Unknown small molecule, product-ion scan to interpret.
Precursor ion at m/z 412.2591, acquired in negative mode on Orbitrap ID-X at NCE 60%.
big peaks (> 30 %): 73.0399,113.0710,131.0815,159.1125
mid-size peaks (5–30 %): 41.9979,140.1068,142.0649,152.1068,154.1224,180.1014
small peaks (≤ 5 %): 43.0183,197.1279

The [M-H]- assignment implies a neutral mass of 412.2591 + 1.0073 = 413.2664 Da.
Formula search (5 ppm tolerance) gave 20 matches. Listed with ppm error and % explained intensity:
C17H32FN9O2 +0.2 ppm, 100%
C18H36N7O2P -1.0 ppm, 100%
C24H35N3O3 -3.5 ppm, 100%
Parsimony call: C24H35N3O3 (-3.5 ppm, RDBE 9) beats C17H32FN9O2, which covers the fragments equally but needs more heteroatom kinds.
Major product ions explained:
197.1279 C10H17N2O2-, loss of C14H17NO
180.1014 C10H14NO2-, loss of C14H20N2O
159.1125 C7H15N2O2-, loss of C17H19NO
154.1224 C9H16NO-, loss of C15H18N2O2
152.1068 C9H14NO-, loss of C15H20N2O2
142.0649 C10H8N-, loss of C14H26N2O3
140.1068 C8H14NO-, loss of C16H20N2O2
41.9979 CNO-, loss of C23H34N2O2; cyanate
Taken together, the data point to N-(3-ETHOXYPROPYL)-3-(1H-INDOL-3-YL)-2-[(4-METHYLCYCLOHEXYL)FORMAMIDO]PROPANAMIDE (C24H35N3O3; CCOCCCNC(=O)C(Cc1c[nH]c2ccccc12)NC(=O)C1CCC(C)CC1).
Configuration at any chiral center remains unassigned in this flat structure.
